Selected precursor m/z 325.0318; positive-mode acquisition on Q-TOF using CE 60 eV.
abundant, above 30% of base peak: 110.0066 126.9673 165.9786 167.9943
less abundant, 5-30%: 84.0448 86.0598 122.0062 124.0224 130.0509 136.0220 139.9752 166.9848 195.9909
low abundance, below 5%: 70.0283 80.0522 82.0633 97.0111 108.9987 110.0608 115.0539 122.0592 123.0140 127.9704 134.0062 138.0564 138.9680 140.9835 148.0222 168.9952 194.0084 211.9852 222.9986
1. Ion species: [M+H]+
2. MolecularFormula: C13H12N2O4S2
3. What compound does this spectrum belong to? 4-[2-(thiophen-2-yl)-1,3-thiazole-5-carbonyl]morpholine-3-carboxylic acid
4. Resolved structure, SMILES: O=C(O)C1COCCN1C(=O)c1cnc(-c2cccs2)s1
